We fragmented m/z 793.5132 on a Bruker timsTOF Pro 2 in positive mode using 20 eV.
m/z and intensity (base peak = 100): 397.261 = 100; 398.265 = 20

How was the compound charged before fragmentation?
[2M+H]+
Give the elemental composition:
C23H32N4O2
